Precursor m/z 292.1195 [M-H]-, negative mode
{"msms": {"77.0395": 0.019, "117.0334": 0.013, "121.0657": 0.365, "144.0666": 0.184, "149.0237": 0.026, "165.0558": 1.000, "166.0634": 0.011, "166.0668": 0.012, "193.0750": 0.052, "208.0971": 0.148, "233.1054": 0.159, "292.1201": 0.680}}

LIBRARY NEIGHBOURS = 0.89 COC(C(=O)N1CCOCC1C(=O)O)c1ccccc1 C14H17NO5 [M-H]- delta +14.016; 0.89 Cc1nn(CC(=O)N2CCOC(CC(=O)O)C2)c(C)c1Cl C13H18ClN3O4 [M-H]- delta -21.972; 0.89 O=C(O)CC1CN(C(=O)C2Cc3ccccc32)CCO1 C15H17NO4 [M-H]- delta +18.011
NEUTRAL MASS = 293.1263
FORMULA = C15H19NO5
FRAGMENTS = 233.1054 C13H15NO3-, 144.0666 C6H10NO3-, 121.0657 C8H9O-
SMILES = COC(C(=O)N1CCOC(CC(=O)O)C1)c1ccccc1
INSTRUMENT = Bruker timsTOF Pro 2
COLLISION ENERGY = 20/40/60 eV combined
CCS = 170.5
